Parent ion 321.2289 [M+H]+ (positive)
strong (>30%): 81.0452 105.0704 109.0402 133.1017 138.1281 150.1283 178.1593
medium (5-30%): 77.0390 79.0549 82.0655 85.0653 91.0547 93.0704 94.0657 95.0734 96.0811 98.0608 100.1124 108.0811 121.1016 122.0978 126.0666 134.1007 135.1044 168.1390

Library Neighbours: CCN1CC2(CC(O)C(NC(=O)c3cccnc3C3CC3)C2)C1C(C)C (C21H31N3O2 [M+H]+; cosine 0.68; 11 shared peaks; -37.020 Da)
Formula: C17H28N4O2
Fragments: 178.1593 C12H20N+, 150.1283 C10H16N+, 138.1281 C9H16N+, 133.1017 C10H13+, 109.0402 C5H5N2O+, 105.0704 C8H9+, 91.0547 C7H7+, 81.0452 C4H5N2+
Smiles: c1(CC(=O)NC2CC3(CC2O)CN(CC)C3C(C)C)ccn[nH]1
Name: N-[(6R,7R)-2-ethyl-7-hydroxy-1-(propan-2-yl)-2-azaspiro[3.4]octan-6-yl]-2-(1H-pyrazol-5-yl)acetamide
Instrument: Bruker timsTOF Pro 2
Collision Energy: 40 eV
Ccs: 181.9
